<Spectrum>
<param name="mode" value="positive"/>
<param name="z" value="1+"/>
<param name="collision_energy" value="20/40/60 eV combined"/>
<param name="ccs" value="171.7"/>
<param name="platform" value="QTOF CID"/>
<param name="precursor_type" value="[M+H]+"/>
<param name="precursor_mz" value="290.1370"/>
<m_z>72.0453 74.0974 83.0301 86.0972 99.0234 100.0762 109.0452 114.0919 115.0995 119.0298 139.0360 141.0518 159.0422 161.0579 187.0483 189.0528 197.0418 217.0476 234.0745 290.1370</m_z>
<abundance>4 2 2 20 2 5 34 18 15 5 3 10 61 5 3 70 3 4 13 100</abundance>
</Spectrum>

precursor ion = C14H19F3NO2+
formula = C14H18F3NO2
smiles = Cc1cc(C(F)(F)F)ccc1OCC(=O)NCC(C)C
